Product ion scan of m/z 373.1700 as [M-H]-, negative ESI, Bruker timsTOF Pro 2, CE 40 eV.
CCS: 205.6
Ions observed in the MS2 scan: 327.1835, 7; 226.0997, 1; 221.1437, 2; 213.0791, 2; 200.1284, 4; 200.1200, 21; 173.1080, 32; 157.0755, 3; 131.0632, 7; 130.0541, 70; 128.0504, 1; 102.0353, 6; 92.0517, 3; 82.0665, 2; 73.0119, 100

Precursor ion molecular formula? C19H25N4O2S-
Assign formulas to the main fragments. 200.1200 C12H14N3-; 173.1080 C11H13N2-; 131.0632 C5H11N2S-; 92.0517 C6H6N-; 73.0119 C3H5S-
Label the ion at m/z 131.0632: C5H11N2S-
Lost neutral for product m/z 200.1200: C7H11NO2S
Which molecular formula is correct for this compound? C19H26N4O2S
Calc. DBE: 9
Deduced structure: CC1CN(C(=O)Nc2cnn(-c3ccccc3)c2C(C)C)CCS(=O)C1
